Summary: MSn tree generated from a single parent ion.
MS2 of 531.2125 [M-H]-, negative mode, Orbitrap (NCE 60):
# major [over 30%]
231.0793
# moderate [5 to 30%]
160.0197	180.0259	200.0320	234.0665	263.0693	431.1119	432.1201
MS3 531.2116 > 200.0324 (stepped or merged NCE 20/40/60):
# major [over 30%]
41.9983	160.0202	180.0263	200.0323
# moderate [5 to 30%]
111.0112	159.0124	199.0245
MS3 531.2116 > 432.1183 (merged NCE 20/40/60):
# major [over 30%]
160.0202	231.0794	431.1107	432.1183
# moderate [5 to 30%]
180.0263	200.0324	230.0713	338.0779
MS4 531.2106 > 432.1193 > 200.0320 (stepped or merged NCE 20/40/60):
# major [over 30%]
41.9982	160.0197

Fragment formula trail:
C29H26F3N6O- -(C20H21N5)-> C9H5F3NO-
formula	C29H27F3N6O
smiles	Cc1ccc(C(=O)Nc2ccc(CN3CCN(C)CC3)c(C(F)(F)F)c2)cc1C#Cc1cnc2[nH]ncc2c1
